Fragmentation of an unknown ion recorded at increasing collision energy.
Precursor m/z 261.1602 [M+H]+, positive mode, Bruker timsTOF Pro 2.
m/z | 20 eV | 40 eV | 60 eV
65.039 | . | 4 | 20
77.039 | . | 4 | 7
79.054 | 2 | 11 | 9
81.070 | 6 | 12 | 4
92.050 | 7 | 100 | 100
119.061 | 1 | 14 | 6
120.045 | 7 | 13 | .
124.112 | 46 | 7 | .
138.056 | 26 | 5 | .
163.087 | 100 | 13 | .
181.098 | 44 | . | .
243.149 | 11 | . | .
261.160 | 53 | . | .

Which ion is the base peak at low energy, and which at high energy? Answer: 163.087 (C9H11N2O+) and 92.050 (C6H6N+), respectively.
Fragmentation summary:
243.149 C15H19N2O+, 181.098 C9H13N2O2+, 163.087 C9H11N2O+, 138.056 C7H8NO2+, 124.112 C8H14N+, 120.045 C7H6NO+, 119.061 C7H7N2+, 92.050 C6H6N+
Proposed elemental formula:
C15H20N2O2
Which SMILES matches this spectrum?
Cc1cccc(C(=O)N2CCOC3(CCCC3)C2)n1
Chemical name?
9-(6-methylpyridine-2-carbonyl)-6-oxa-9-azaspiro[4.5]decane
